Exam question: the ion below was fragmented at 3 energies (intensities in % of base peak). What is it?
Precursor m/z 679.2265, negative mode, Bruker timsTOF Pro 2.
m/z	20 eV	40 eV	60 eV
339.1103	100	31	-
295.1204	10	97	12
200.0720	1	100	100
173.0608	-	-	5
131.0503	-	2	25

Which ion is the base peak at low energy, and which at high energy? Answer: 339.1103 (C17H15N4O4-) and 200.0720 (C12H10NO2-), respectively.
Adduct: [2M-H]-
Formula: C17H16N4O4
Smiles: c1ccc2c(C(=O)N3Cc4nnc(C)n4CC3C(=O)O)coc2c1C
